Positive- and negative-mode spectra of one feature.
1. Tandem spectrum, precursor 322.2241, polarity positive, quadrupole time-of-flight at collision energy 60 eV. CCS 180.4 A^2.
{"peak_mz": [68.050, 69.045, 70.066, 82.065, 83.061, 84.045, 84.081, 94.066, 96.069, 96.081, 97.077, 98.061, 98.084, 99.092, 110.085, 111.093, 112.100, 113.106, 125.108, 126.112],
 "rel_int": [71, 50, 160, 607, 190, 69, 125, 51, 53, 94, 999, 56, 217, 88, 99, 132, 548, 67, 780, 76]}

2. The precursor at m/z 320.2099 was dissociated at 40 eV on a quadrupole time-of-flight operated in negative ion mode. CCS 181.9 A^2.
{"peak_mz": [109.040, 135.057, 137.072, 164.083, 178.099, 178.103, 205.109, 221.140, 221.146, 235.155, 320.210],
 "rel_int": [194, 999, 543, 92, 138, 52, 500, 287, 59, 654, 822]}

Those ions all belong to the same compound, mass 321.2168 from 322.2241 as [M+H]+; 321.2172 from 320.2099 as [M-H]-.
Formula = C16H27N5O2
Fragments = from the [M-H]- precursor, 135.057 C7H7N2O-
Smiles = Cc1cc(O)nc(C(C)N2CCN(CC(=O)NC(C)C)CC2)n1
